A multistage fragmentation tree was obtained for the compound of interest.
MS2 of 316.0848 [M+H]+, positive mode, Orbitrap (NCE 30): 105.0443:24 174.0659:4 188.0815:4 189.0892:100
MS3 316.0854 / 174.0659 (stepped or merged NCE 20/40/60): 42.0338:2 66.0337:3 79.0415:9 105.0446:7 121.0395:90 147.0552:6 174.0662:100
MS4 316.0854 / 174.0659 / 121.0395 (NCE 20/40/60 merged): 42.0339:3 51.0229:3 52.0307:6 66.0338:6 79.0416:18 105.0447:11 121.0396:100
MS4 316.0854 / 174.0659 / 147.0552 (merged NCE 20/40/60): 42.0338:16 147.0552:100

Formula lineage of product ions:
C16H15ClN3O2+, minus C7H7ClO gives C9H8N3O+, minus C3H3N gives C6H5N2O+
C16H15ClN3O2+, minus C7H7ClO gives C9H8N3O+, minus CHN gives C8H7N2O+
Question: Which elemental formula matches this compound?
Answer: C16H14ClN3O2
Question: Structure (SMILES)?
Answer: CC(C)(Oc1ccc(Cl)cc1)c1nc(-c2ccncc2)no1
